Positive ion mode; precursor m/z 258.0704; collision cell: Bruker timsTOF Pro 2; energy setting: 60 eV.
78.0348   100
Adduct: [M+H]+. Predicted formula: C13H11N3OS. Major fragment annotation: 78.0348 C5H4N+. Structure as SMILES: Cc1sc(NC(=O)c2ccccn2)c(C#N)c1C. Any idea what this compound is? N-(3-cyano-4,5-dimethylthiophen-2-yl)pyridine-2-carboxamide.
